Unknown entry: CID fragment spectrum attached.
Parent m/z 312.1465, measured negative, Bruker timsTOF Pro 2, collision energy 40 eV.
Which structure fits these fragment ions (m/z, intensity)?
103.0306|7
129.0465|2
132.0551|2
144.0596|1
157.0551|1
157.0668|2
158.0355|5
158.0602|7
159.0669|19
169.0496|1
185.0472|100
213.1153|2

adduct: [M-H]-
formula: C16H19N5O2
smiles: C=C(C)CN(CC)C(=O)C(=O)Nc1c[nH]nc1-c1ccccn1
